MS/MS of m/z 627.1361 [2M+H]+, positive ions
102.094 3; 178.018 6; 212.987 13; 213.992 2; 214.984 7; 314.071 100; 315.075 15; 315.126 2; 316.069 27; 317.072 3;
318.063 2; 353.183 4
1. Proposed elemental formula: C15H17Cl2NO2
2. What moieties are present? amide, benzene ring, aryl chloride
3. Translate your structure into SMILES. C(=O)(NCC1CCOC1)C1CC1c1cccc(Cl)c1Cl
4. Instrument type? Bruker timsTOF Pro 2
5. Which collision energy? 40 eV
6. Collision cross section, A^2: 237.1
